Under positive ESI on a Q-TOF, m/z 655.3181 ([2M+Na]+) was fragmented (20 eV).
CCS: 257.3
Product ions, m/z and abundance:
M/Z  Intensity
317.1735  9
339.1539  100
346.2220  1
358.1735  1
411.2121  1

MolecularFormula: C15H20N6O2. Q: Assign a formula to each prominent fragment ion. 339.1539 C15H20N6NaO2+.
